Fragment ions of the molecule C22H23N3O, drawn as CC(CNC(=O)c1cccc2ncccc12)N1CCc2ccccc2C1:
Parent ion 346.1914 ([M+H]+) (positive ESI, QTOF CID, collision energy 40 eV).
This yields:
128.050 [24] (C9H6N+) / 156.045 [100] (C10H6NO+) / 174.129 [2] (C12H16N+) / 213.103 [27] (C13H13N2O+)
CCS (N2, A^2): 186.2
